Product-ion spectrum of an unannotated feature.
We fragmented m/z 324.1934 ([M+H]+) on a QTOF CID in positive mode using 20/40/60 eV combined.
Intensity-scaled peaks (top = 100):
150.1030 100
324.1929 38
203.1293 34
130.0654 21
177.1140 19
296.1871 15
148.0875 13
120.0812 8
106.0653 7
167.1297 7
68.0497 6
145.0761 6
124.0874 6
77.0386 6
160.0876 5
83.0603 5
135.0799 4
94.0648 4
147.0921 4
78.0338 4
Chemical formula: C17H21N7
Translate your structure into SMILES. CCc1nc2n(n1)CC(NCc1cn(-c3ccccc3)nn1)CC2
